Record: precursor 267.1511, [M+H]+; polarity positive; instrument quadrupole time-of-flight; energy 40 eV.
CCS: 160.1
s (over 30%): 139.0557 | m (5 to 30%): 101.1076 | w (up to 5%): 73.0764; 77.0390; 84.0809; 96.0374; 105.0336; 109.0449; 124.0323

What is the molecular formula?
C14H19FN2O2
Key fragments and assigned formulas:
139.0557 C8H8FO+, 105.0336 C7H5O+, 101.1076 C5H13N2+
Which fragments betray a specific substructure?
77.0390 = phenyl
Enter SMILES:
COc1ccc(CC(=O)N2CCCNCC2)cc1F
